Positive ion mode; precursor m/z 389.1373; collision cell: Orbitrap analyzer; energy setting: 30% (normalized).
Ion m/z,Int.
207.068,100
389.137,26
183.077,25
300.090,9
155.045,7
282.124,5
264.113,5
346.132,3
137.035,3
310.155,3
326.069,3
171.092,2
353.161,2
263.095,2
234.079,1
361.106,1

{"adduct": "[M+H]+", "neutral_mass": "388.1302", "formula": "C19H21ClN4O3", "fragments": "300.090 C16H15ClN3O+, 282.124 C16H16N3O2+, 207.068 C11H12ClN2+, 183.077 C8H11N2O3+, 155.045 C6H7N2O3+", "rdbe": "11", "smiles": "CCOC(=O)C1=C(C)NC(=O)NC1c1c(C)nn(-c2ccc(C)cc2)c1Cl"}
